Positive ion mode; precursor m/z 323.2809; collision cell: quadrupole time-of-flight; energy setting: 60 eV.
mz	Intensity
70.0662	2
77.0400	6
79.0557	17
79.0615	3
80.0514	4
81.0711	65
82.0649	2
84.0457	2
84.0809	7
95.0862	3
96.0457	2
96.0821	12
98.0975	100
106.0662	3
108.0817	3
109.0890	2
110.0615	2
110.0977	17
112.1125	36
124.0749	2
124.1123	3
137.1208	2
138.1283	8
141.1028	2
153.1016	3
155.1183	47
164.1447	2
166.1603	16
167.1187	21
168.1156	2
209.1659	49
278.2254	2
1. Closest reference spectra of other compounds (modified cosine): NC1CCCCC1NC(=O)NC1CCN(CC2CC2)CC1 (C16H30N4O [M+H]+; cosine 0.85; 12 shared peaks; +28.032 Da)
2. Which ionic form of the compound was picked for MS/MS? [M+H]+
3. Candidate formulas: C18H34N4O (+1.1 ppm), C15H35FN4O2 (-2.4 ppm), C11H31FN10 (+5.9 ppm)
4. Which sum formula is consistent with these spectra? C18H34N4O
5. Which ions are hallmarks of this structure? 84.0809 = tetrahydropyridinium (piperidine type)
6. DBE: 4
7. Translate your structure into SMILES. CC(NC(=O)NC1CCCCC1N)C1CCCN(C2CCC2)C1
